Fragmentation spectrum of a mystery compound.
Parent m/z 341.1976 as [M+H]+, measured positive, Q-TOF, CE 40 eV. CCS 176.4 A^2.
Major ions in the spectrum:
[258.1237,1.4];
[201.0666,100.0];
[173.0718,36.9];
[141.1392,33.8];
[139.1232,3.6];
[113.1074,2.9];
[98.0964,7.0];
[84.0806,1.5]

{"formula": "C19H24N4O2", "smiles": "O=C(CCc1nc2ccccc2c(=O)[nH]1)N1CCCN2CCCC2C1"}
